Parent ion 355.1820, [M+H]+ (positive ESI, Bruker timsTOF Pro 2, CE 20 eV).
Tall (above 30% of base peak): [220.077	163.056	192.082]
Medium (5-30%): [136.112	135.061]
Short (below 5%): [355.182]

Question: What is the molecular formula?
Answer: C21H23FN2O2
Question: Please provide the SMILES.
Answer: Cc1cc(C)c(NC(=O)CNC(=O)C2(c3ccc(F)cc3)CC2)c(C)c1
